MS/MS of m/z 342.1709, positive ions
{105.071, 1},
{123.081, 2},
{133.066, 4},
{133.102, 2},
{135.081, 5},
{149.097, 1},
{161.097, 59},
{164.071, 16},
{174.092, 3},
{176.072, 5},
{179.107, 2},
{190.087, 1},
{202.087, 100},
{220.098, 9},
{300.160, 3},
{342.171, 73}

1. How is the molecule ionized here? [M+H]+
2. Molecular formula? C20H23NO4
3. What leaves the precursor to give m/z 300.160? C2H2O
4. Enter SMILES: CCc1cccc(OCC(O)COc2ccc3c(c2)NC(=O)CC3)c1
5. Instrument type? Bruker timsTOF Pro 2
6. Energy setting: 20 eV
7. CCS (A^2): 175.4
